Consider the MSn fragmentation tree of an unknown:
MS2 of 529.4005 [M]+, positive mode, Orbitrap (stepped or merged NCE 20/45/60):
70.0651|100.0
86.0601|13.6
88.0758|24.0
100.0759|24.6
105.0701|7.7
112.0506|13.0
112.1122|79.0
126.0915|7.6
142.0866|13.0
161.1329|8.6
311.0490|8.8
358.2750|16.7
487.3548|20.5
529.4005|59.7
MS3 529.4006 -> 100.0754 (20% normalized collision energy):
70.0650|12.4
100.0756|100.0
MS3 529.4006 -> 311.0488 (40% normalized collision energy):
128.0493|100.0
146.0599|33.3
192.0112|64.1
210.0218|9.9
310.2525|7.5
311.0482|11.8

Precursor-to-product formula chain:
C32H53N2O4+ -(C27H43NO3)-> C5H10NO+
FORMULA: C32H53N2O4+
SMILES: C=CC[N+]1(C2CC3C4CCC5CC(O)C(N6CCOCC6)CC5(C)C4CCC3(C)C2OC(C)=O)CCCC1
NAME: Rocuronium
